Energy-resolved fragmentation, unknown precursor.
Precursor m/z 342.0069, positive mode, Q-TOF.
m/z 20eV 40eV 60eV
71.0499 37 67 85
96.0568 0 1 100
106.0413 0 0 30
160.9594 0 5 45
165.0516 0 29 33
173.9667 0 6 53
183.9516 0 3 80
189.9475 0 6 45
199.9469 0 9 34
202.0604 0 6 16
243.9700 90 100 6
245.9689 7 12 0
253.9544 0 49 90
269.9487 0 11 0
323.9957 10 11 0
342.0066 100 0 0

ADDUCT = [M+H]+
FORMULA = C10H11BrF3N3O2
SMILES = O=C(Nc1nn(CC(F)(F)F)cc1Br)C1CCCO1
